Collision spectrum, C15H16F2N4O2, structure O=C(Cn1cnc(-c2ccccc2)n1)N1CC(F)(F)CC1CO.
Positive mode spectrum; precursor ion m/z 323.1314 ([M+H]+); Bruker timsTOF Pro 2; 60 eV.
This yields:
dominant (> 30 %): 77.0396 80.0504 100.0564 [C5H7FN+] 104.0501 [C4H7FNO+] 120.0629 [C5H8F2N+] 146.0720. intermediate (5–30 %): 73.0458 [C4H6F+] 81.0346 86.0412 [C4H5FN+] 106.0465 [C4H6F2N+] 118.0469 [C5H6F2N+] 119.0606 150.0733 [C6H10F2NO+] 158.0717 [C9H8N3+]. minor (≤ 5 %): 98.0404 [C5H5FN+] 136.0574 [C5H8F2NO+].
